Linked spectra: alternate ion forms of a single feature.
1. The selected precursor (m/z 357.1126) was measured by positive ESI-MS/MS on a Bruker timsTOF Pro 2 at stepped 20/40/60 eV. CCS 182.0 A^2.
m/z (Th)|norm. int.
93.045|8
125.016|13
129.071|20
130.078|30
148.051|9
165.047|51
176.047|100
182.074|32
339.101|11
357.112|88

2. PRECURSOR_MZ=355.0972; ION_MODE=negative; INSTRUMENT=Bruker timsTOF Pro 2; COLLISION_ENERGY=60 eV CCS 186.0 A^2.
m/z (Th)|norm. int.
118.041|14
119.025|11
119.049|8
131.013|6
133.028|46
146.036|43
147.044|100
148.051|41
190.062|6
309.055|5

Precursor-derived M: 356.1053 from 357.1126 as [M+H]+; 356.1045 from 355.0972 as [M-H]-.
formula: C18H17ClN4O2
fragments: from the [M-H]- precursor, 190.062 C9H8N3O2-; 148.051 C7H6N3O-; 146.036 C7H4N3O-; 119.025 C6H3N2O-; 118.041 C6H4N3-
smiles: Cn1ncc2c(O)c(C(=O)N3CCCC3c3ccc(Cl)cc3)cnc21
name: 5-[2-(4-chlorophenyl)pyrrolidine-1-carbonyl]-1-methyl-1H-pyrazolo[3,4-b]pyridin-4-ol
